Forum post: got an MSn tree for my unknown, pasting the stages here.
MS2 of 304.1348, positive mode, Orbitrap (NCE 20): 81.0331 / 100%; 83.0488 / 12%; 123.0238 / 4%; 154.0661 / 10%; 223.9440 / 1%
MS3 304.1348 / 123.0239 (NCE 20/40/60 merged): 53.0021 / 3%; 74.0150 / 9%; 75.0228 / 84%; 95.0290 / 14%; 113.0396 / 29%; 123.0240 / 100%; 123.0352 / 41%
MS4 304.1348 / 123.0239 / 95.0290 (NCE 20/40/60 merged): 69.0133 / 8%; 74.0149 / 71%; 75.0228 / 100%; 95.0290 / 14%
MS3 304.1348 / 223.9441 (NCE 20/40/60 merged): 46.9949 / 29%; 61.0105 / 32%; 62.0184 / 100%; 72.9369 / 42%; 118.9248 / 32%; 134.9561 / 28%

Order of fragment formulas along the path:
C17H19FNO3+, minus C10H15NO2 gives C7H4FO+, minus CO gives C6H4F+
ADDUCT	[M+H]+
FORMULA	C17H18FNO3
SMILES	O=C(c1ccccc1F)N(Cc1ccco1)C1CCOCC1
